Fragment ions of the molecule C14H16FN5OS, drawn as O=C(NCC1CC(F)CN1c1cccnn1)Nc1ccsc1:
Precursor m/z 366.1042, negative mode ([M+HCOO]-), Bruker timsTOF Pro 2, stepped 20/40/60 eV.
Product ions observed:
0-5% at m/z 141.011.
5-30% at m/z 97.000 [C4H3NS-] 201.074.
30-100% at m/z 94.041 [C4H4N3-] 98.007 [C4H4NS-] 300.094 320.100 [C14H15FN5OS-].
CCS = 184.7
